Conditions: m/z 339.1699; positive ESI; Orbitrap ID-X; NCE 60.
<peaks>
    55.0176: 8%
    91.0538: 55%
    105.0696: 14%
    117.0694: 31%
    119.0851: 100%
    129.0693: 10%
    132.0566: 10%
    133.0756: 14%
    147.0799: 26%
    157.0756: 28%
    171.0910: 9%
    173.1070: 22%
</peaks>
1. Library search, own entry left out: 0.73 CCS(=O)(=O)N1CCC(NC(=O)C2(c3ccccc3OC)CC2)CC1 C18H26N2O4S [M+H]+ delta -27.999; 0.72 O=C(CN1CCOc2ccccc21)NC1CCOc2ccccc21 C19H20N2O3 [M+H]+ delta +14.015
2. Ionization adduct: [M+H]+
3. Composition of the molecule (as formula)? C20H22N2O3
4. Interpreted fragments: 173.1070 C11H13N2+; 157.0756 C10H9N2+; 147.0799 C10H11O+; 133.0756 C8H9N2+; 119.0851 C9H11+; 117.0694 C9H9+; 105.0696 C8H9+; 91.0538 C7H7+
5. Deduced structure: C(COc1cccc(C)c1)(Cn1c(C)nc2ccccc21)OC(C)=O
